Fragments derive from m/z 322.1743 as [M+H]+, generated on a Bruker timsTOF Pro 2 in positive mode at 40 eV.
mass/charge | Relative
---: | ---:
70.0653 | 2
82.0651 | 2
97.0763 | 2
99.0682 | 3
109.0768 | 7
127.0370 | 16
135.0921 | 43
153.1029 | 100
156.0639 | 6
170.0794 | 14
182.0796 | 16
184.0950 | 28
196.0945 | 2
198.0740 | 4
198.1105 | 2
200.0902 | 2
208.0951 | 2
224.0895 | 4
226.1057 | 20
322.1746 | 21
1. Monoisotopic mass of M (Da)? 321.1664
2. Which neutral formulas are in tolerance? C14H22F3N3O2 (+1.9 ppm), C10H24N7O3P (-2.5 ppm), C14H28ClN3OS (+8.9 ppm); 27 CHNOPSFCl formulas within 10 ppm
3. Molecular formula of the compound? C14H22F3N3O2
4. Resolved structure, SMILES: Cc1cc(C)n(CC2CN(CCOCC(F)(F)F)CCO2)n1
5. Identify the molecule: 2-[(3,5-dimethyl-1H-pyrazol-1-yl)methyl]-4-[2-(2,2,2-trifluoroethoxy)ethyl]morpholine
